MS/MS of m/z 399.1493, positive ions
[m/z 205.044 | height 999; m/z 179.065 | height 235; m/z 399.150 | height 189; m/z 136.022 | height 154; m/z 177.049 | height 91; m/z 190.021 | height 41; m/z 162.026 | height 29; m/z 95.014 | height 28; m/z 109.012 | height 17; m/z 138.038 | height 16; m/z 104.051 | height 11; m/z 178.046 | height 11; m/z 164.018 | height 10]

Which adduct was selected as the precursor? [M+H]+. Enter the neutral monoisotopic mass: 398.1413. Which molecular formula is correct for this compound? C20H22N4O3S. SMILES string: Cc1nc(-c2cc(C(=O)NC3CCN(C(=O)c4ccco4)CC3)n(C)c2)cs1. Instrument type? Bruker timsTOF Pro 2. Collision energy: 20/40/60 eV combined. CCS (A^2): 184.8.
